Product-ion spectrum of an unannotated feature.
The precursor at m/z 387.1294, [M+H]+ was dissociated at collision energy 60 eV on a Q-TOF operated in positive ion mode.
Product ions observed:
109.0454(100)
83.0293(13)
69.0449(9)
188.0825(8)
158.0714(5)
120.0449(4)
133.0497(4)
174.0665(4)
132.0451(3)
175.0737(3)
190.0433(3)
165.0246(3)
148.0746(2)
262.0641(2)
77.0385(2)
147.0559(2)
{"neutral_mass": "386.1213", "precursor_ion": "C19H20FN4O2S+", "fragments": "174.0665 C9H8N3O+; 158.0714 C9H8N3+; 109.0454 C7H6F+", "diagnostic_ions": "109.0454 = fluorobenzyl", "formula": "C19H19FN4O2S", "rdbe": "12", "groups": "amide; methoxy; thioether; benzene ring; aryl fluoride", "smiles": "COc1ccccc1-n1c(C)nnc1SCC(=O)NCc1ccc(F)cc1"}
